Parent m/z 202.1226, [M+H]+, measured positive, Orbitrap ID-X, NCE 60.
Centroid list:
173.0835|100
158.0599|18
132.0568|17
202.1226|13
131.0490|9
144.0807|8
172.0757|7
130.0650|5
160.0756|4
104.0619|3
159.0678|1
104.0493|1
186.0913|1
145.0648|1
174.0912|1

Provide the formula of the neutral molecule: C13H15NO. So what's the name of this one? Leptomerine. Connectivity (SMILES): CCCc1cc(=O)c2ccccc2n1C. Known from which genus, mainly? Haplophyllum.
